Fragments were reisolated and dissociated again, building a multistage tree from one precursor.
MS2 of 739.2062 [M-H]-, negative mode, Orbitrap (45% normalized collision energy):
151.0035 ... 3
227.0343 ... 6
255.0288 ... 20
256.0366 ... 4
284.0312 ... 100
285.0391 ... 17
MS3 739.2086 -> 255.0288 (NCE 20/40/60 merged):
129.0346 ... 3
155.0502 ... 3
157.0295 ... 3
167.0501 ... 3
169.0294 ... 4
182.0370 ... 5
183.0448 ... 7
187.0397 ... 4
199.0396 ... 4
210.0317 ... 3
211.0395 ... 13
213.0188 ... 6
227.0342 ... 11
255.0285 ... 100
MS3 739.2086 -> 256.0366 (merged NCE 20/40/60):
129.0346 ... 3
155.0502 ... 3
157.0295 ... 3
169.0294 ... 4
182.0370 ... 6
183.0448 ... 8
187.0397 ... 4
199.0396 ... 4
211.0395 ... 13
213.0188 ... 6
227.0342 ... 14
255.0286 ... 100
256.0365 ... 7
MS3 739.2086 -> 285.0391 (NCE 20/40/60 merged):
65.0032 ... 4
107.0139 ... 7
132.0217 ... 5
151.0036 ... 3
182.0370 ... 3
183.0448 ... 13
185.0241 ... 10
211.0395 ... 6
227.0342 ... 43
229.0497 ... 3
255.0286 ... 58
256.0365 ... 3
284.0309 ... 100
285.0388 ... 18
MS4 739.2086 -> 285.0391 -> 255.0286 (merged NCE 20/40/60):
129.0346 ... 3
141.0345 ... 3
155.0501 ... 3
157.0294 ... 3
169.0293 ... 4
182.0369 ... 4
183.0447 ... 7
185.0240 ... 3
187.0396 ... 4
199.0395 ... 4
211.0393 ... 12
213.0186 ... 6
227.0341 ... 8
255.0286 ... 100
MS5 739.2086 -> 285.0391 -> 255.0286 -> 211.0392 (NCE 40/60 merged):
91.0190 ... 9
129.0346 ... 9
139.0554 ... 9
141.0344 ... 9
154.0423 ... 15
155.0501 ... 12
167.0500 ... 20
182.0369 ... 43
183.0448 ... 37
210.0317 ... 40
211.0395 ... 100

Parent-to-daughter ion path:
C33H39O19- -(C19H32O14)-> C14H7O5-
C33H39O19- -(C19H31O14)-> C14H8O5-
C33H39O19- -(C18H30O13)-> C15H9O6- -(CH2O)-> C14H7O5- -(CO2)-> C13H7O3-
formula	C33H40O19
np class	Shikimates and Phenylpropanoids > Flavonoids
smiles	CC1OC(OCC2OC(Oc3c(-c4ccc(O)cc4)oc4cc(O)cc(O)c4c3=O)C(OC3OC(C)C(O)C(O)C3O)C(O)C2O)C(O)C(O)C1O
name	Clitorin
